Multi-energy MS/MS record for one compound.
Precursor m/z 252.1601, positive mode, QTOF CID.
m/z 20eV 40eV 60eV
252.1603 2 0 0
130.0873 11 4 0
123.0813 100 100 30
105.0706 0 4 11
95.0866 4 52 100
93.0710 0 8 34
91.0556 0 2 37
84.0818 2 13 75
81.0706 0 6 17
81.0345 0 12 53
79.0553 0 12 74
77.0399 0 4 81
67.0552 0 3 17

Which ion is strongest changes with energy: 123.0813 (C8H11O+) at the low end, 95.0866 (C7H11+) at the high end.
ADDUCT	[M+H]+
FORMULA	C14H21NO3
SMILES	O=C(O)C1CCCCN1C(=O)C=C1CCCCC1
NAME	1-(2-cyclohexylideneacetyl)piperidine-2-carboxylic acid
